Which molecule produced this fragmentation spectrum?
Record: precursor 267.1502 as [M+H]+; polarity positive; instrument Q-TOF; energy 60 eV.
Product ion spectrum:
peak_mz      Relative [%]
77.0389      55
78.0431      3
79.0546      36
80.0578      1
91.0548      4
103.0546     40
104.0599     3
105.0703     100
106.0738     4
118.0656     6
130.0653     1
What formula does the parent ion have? C17H19N2O+
Identify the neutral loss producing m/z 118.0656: C9H11NO
Which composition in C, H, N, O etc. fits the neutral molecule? C17H18N2O
Annotated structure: c1ccc(C)c(CN2c3ccccc3CC2C(N)=O)c1
Proposed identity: (2S)-1-[(2-methylphenyl)methyl]-2,3-dihydro-1H-indole-2-carboxamide
